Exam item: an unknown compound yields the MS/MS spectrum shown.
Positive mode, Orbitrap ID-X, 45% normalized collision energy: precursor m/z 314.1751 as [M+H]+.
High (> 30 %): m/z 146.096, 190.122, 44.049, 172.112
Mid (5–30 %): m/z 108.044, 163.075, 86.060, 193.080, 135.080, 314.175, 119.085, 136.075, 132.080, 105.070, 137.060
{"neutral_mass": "313.1678", "precursor_ion": "C19H24NO3+", "fragments": "190.122 C12H16NO+, 172.112 C12H14N+, 146.096 C10H12N+, 108.044 C6H6NO+, 44.049 C2H6N+", "formula": "C19H23NO3", "rdbe": "9", "groups": "amide; benzene ring; furan", "smiles": "O=C(COc1ccc(C2CCCCC2)cc1)NCc1ccco1", "name": "2-(4-cyclohexylphenoxy)-N-(2-furylmethyl)acetamide"}
